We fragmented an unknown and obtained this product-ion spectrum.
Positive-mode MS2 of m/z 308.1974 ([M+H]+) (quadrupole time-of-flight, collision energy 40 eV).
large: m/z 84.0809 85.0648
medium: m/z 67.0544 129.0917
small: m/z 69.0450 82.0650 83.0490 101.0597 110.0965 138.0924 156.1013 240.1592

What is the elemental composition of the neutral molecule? C16H25N3O3. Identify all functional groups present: amide, piperidine, imidazole. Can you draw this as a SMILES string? C(=O)(C(C)OCC1CCCO1)N1CCCC(n2ccnc2)C1. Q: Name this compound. 1-[3-(1H-imidazol-1-yl)piperidin-1-yl]-2-[(oxolan-2-yl)methoxy]propan-1-one.
